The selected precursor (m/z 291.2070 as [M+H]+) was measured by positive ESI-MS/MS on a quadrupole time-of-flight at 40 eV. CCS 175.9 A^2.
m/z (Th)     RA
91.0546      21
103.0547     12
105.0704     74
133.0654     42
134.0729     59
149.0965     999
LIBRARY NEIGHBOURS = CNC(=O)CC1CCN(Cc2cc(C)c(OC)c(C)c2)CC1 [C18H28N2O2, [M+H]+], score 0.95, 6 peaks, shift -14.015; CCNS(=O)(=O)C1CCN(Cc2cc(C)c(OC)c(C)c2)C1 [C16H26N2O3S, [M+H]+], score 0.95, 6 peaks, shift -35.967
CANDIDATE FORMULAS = C17H26N2O2 (+1.0 ppm), C12H27ClN6 (+4.0 ppm), C16H31ClO2 (-5.3 ppm), C15H25F3N2 (+9.4 ppm); 8 CHNOPSFCl formulas within 10 ppm
FORMULA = C17H26N2O2
FRAGMENTS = 149.0965 C10H13O+, 134.0729 C9H10O+, 133.0654 C9H9O+, 105.0704 C8H9+
GROUPS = amide; methoxy; primary amine; benzene ring
NAME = 3-amino-N-[(4-methoxy-3,5-dimethylphenyl)methyl]-N-methylcyclopentane-1-carboxamide
SMILES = COc1c(C)cc(CN(C)C(=O)C2CCC(N)C2)cc1C
